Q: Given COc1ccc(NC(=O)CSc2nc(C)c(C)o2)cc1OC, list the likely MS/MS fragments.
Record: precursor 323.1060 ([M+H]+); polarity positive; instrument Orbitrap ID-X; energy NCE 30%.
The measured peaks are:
mz,intensity,formula
82.0648,91,
128.0161,38,C5H6NOS+
142.0317,368,C6H8NOS+
160.0424,29,
163.0625,82,C9H9NO2+
170.0268,999,C7H8NO2S+
177.0782,62,C10H11NO2+
274.0774,35,C14H14N2O2S+
